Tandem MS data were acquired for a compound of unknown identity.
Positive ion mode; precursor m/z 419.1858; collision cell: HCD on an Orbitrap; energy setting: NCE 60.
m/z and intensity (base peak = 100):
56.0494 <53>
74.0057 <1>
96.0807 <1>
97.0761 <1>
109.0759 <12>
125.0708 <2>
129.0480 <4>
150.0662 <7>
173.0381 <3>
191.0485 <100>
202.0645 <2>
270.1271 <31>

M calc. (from [M+H]+): 419.1858 - 1.0073 = 418.1785 Da
74 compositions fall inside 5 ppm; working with C19H26N6O3S (-0.4 ppm; RDBE 10).
Going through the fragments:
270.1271 C12H20N3O2S+, loss of C7H7N3O
150.0662 C7H8N3O+, loss of C12H19N3O2S
129.0480 C5H9N2S+, loss of C14H18N4O3
109.0759 C6H9N2+, loss of C13H18N4O3S
56.0494 C3H6N+, loss of C16H21N5O3S
Observed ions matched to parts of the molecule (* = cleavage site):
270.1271 *CC1CCN(S(=O)(=O)c2cn(CC)c(C)n2)CC1
150.0662 *Oc1ccc2nc(C)cn2n1
109.0759 *c1cn(CC)c(C)n1
Record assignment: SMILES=CCn1cc(S(=O)(=O)N2CCC(COc3ccc4nc(C)cn4n3)CC2)nc1C; formula=C19H26N6O3S
